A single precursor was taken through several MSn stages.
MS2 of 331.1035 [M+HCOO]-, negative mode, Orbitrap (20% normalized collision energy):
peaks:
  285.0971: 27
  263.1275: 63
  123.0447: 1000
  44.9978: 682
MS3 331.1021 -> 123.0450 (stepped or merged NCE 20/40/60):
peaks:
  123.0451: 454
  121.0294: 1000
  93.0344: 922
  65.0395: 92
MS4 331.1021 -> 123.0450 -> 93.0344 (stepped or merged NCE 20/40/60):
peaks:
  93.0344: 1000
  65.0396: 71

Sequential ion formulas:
C14H19O9- -(C7H12O7)-> C7H7O2- -(CH2O)-> C6H5O-
Question: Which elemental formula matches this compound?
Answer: C13H18O7
Question: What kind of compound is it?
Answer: Carbohydrates and carbohydrate conjugates
Question: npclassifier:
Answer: Shikimates and Phenylpropanoids; Phenolic acids (C6-C1)
Question: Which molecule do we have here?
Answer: salicin
Question: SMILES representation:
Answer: OCc1ccccc1OC1OC(CO)C(O)C(O)C1O
